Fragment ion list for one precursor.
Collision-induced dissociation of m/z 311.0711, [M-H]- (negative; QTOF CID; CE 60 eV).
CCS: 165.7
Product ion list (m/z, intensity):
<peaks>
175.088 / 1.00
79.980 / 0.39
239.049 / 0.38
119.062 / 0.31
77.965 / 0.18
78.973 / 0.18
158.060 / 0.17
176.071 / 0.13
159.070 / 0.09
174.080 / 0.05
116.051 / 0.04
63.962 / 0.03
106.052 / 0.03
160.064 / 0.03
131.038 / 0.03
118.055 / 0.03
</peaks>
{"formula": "C13H16N2O5S", "smiles": "c12cc(S(=O)(=O)NCCC(=O)O)ccc1NC(=O)CCC2", "name": "3-(2-oxo-2,3,4,5-tetrahydro-1H-1-benzazepine-7-sulfonamido)propanoic acid"}
